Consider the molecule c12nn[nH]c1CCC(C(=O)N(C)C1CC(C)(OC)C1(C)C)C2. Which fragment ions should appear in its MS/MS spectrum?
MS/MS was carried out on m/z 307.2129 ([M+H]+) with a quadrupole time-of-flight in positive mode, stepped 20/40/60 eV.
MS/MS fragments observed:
[77.040,84]
[93.071,117]
[94.066,187]
[95.086,960]
[96.083,282]
[108.081,123]
[109.089,163]
[124.113,183]
[126.128,666]
[127.112,247]
[153.103,678]
[247.181,899]
[275.187,999]
[279.207,223]
[307.213,436]
